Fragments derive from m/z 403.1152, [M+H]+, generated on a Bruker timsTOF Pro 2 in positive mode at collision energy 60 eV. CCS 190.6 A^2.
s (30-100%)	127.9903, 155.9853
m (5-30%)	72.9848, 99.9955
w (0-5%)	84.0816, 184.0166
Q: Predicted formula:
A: C17H18ClF3N4O2
Q: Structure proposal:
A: CCOc1ncc(C(=O)N2CCCC(n3ccc(C(F)(F)F)n3)C2)cc1Cl
Q: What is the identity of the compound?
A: 3-chloro-2-ethoxy-5-{3-[3-(trifluoromethyl)-1H-pyrazol-1-yl]piperidine-1-carbonyl}pyridine
